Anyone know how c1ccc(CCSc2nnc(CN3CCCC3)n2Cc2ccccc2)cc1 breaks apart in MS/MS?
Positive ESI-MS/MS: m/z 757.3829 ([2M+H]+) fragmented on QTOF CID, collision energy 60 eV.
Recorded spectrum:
84.081:1.00|91.055:0.11|105.070:0.02|105.072:0.03|204.058:0.05|287.130:0.17|308.121:0.09|308.135:0.03|309.134:0.02|379.194:0.25
